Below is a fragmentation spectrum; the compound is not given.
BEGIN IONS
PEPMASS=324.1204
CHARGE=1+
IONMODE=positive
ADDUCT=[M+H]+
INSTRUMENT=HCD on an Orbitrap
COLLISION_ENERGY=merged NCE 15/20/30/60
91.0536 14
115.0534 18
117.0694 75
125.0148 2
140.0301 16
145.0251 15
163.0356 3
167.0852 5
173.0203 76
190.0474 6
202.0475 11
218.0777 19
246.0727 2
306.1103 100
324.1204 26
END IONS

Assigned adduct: [M+H]+. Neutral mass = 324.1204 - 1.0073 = 323.1131 Da.
29 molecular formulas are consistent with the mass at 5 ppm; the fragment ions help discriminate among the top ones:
C17H16F3NO2 -0.6 ppm, 100%
C12H22FN3O2S2 -1.9 ppm, 70%
C12H14FN7O3 -3.4 ppm, 95%
C14H17F4NO3 -4.1 ppm, 93%
In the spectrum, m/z 140.0301 is attributed to C7H4F2N+ from C17H16F3NO2, which C12H14FN7O3 cannot reproduce.
Best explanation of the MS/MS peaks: C17H16F3NO2 (-0.6 ppm, RDBE 9).
So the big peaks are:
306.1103 C17H15F3NO+, loss of water (H2O)
173.0203 C8H4F3O+, loss of C9H13NO
140.0301 C7H4F2N+, loss of C10H13FO2
117.0694 C9H9+, loss of C8H8F3NO2
115.0534 C9H7+, loss of C8H10F3NO2
Observed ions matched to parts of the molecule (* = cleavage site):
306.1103 *C(CNC(=O)c1cccc(C(F)(F)F)c1)Cc1ccccc1
173.0203 *C(=O)c1cccc(C(F)(F)F)c1
117.0694 *CC(*)Cc1ccccc1
115.0534 *CC(*)Cc1ccccc1
The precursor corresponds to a C17H16F3NO2 species with structure O=C(NCC(O)Cc1ccccc1)c1cccc(C(F)(F)F)c1.
